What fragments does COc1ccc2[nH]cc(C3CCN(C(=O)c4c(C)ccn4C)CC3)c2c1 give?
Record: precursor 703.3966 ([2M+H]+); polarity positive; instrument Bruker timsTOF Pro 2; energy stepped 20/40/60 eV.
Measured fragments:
Large:
122.061 [C7H8NO+] 352.202 [C21H26N3O2+]
Medium:
212.107 [C14H14NO+] 229.097 [C13H13N2O2+] 257.129 [C15H17N2O2+]
Small:
202.086
Ion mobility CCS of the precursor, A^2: 277.1
